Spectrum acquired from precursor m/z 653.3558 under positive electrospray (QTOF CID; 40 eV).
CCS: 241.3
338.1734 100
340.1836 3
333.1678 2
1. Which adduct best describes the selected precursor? [2M+Na]+
2. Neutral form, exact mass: 315.1834
3. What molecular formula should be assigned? C19H25NO3
4. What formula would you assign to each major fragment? 338.1734 C19H25NNaO3+
